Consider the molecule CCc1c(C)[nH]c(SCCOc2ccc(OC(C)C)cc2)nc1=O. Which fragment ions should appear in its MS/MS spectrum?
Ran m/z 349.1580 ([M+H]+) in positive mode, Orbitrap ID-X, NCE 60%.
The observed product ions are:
197.0743 = 100 <C9H13N2OS+>
109.0282 = 33 <C6H5O2+>
81.0697 = 31 <C6H9+>
103.0323 = 31
67.0540 = 29 <C5H7+>
112.0755 = 27
138.0912 = 26
154.0320 = 21 <C7H8NOS+>
